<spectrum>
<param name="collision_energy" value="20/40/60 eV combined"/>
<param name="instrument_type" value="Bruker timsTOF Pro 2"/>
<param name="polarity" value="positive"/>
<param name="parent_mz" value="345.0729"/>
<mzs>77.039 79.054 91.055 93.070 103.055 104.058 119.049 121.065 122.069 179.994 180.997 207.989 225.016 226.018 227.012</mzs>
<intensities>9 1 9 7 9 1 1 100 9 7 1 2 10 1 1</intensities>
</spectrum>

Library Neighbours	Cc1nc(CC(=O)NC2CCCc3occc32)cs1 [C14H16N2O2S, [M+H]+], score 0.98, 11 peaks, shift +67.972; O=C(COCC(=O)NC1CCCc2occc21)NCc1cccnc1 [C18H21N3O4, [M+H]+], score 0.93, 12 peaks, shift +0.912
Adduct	[M+H]+
Formula	C17H16N2O2S2
Fragments	225.016 C9H9N2OS2+; 121.065 C8H9O+; 103.055 C8H7+
Groups	amide; furan; thiophene; thiazole
Smiles	c1(-c2ccsc2)nc(CC(=O)NC2CCCc3occc32)cs1
